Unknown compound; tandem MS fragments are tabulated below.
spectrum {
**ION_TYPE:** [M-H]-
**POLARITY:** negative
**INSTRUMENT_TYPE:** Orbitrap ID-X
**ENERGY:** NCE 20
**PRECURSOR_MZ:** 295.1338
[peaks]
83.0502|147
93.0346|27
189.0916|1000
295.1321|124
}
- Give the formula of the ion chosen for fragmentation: C19H19O3-
- Anyone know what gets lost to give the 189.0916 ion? C7H6O
- Formula: C19H20O3
- Total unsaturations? 10
- Known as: Platyphyllenone
- Structure, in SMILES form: O=C(C=CCCc1ccc(O)cc1)CCc1ccc(O)cc1
- Natural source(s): Betula platyphylla, Alnus japonica and others
